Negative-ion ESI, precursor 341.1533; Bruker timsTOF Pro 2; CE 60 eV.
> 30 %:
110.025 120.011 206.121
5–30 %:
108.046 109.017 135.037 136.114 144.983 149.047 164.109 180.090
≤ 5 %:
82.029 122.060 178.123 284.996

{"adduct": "[M-H]-", "formula": "C16H26N2O4S", "smiles": "CC1CCCCC1NC(=O)c1ccc(S(=O)(=O)NC(C)(C)C)o1"}
